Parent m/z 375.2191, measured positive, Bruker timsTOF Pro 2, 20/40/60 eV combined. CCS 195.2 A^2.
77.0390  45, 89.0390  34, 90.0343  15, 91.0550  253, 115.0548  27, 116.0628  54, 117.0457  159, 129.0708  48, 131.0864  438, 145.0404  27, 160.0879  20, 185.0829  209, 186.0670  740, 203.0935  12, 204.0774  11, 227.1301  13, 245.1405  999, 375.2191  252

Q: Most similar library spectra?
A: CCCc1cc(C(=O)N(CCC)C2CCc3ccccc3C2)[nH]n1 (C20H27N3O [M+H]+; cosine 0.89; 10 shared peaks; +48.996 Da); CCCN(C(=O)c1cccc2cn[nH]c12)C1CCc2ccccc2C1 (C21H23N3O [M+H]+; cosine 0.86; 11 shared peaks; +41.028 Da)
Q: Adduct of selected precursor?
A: [M+H]+
Q: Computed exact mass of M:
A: 374.2107
Q: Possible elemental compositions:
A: C10H25F3N10O2 (+1.1 ppm), C15H30F4N4S (-2.4 ppm), C23H26N4O (+3.1 ppm); 50 CHNOPSFCl formulas within 10 ppm
Q: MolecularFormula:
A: C23H26N4O
Q: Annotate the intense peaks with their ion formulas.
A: 245.1405 C13H17N4O+; 186.0670 C10H8N3O+; 131.0864 C10H11+
Q: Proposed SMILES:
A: CCCN(C(=O)c1nc(C)n(-c2ccccc2)n1)C1CCc2ccccc2C1
